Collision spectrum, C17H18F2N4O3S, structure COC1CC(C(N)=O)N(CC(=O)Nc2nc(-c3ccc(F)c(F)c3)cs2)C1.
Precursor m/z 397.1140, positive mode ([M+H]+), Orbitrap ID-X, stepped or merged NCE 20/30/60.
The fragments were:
large (30-100%):
352.092 [C16H16F2N3O2S+] 100.076 [C5H10NO+] 80.049 [C5H6N+] 140.071 [C7H10NO2+] 108.044 [C6H6NO+] 320.066 [C15H12F2N3OS+] 68.049 [C4H6N+] 157.097 [C7H13N2O2+]
